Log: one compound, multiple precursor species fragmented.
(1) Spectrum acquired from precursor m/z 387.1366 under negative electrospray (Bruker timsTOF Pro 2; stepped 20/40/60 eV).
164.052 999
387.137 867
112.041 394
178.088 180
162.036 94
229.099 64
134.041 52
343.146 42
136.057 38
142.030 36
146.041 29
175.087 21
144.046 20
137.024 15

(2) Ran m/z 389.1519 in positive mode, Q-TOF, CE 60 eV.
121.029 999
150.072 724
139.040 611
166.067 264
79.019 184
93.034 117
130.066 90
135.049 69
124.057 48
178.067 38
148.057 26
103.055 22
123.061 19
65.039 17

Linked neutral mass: 388.1439 from 387.1366 as [M-H]-; 388.1446 from 389.1519 as [M+H]+
{"formula": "C20H21FN2O5", "fragments": "from the [M+H]+ precursor, 166.067 C9H9FNO+, 150.072 C9H9FN+, 135.049 C8H6FN+, 121.029 C7H5O2+, 93.034 C6H5O+", "smiles": "Cc1oc(CN(C)C(=O)CCN2C(=O)CCc3cc(F)ccc32)cc1C(=O)O"}
